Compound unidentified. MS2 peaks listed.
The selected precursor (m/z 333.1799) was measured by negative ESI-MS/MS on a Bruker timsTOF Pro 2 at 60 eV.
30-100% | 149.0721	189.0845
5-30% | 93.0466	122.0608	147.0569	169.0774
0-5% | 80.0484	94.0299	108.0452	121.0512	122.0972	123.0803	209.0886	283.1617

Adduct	[M-H]-
Formula	C16H25F3N2O2
Groups	amide; alcohol; tertiary amine; piperidine; trifluoromethyl
Smiles	O=C(NC1C2CCC(C2)C1CO)C1CCN(CC(F)(F)F)CC1
